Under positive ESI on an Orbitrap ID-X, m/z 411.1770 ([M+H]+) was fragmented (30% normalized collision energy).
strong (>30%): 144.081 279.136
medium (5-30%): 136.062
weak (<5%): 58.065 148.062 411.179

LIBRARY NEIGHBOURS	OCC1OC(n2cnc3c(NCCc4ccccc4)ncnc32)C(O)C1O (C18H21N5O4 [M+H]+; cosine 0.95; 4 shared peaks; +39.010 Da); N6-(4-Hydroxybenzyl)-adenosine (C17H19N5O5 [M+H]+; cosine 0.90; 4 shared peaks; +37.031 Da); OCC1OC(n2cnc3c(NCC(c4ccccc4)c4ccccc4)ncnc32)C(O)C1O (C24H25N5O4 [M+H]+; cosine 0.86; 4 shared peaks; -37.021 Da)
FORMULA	C20H22N6O4
FRAGMENTS	279.136 C15H15N6+, 144.081 C10H10N+, 136.062 C5H6N5+
SMILES	OC1C(O)C(CO)OC1n1cnc2c(NCCc3c[nH]c4ccccc34)ncnc21
NAME	A2AR-agonist-1
